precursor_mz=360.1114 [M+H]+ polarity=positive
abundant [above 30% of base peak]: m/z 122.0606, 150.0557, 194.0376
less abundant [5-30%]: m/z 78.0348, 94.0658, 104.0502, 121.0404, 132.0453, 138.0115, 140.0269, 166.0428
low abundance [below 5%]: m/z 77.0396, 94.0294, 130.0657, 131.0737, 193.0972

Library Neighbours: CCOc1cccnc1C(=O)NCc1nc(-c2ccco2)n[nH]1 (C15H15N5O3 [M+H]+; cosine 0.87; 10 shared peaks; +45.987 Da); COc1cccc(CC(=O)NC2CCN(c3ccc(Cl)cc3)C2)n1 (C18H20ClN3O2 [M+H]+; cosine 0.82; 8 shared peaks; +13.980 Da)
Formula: C18H18ClN3O3
Fragments: 194.0376 C10H9ClNO+, 150.0557 C8H8NO2+, 140.0269 C7H7ClN+, 122.0606 C7H8NO+, 104.0502 C7H6N+
Groups: amide; lactam; benzene ring; pyridine; aryl chloride
Smiles: CCOc1cccnc1C(=O)NC1CCN(c2ccccc2Cl)C1=O
Instrument: Bruker timsTOF Pro 2
Collision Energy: 40 eV
Ccs: 183.9
